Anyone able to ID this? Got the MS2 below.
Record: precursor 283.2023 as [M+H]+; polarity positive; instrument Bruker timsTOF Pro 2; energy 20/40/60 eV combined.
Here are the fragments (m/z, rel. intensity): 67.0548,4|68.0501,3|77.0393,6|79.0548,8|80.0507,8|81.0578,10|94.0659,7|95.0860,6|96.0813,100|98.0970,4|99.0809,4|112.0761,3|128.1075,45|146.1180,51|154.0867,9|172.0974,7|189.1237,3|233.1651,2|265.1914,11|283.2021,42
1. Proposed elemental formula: C15H26N2O3
2. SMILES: COCC1(O)CCN(C(=O)NCC2=CCCCC2)CC1
3. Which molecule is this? N-[(cyclohex-1-en-1-yl)methyl]-4-hydroxy-4-(methoxymethyl)piperidine-1-carboxamide
